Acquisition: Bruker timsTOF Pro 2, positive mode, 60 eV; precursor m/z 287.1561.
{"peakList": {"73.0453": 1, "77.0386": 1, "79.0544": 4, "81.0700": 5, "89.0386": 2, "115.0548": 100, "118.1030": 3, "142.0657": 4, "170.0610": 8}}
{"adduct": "[M+H]+", "formula": "C17H19FN2O", "fragments": "170.0610 C11H8NO+, 142.0657 C10H8N+, 81.0700 C6H9+, 79.0544 C6H7+", "rdbe": "9", "smiles": "O=C(c1ccc(-c2ccccc2)[nH]1)N1CCCC(CF)C1", "name": "3-(fluoromethyl)-1-(5-phenyl-1H-pyrrole-2-carbonyl)piperidine"}
